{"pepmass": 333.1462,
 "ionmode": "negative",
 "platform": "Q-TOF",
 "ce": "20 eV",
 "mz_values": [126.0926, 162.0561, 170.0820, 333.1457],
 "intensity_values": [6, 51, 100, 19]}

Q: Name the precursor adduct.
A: [M-H]-
Q: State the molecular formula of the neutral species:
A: C17H22N2O5
Q: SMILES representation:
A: CC1Oc2ccccc2N(CCC(=O)NC(C(=O)O)C(C)C)C1=O
